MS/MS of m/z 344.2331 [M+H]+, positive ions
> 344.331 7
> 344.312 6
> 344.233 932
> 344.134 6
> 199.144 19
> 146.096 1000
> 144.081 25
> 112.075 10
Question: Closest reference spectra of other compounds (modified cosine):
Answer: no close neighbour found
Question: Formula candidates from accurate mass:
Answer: C20H29N3O2 (-0.4 ppm), C17H33ClF3N (+1.3 ppm), C15H30ClN7 (+2.0 ppm), C13H26FN9O (+4.0 ppm); 11 CHNOPSFCl formulas within 5 ppm
Question: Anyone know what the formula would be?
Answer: C20H29N3O2
Question: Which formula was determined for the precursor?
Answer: C20H30N3O2+
Question: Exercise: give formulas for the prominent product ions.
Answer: 146.096 C10H12N+
Question: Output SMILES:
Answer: CC(C)C(=O)N1CCC(C(=O)NC2CN(C)Cc3ccccc32)CC1
Question: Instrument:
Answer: Orbitrap ID-X
Question: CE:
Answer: NCE 20%
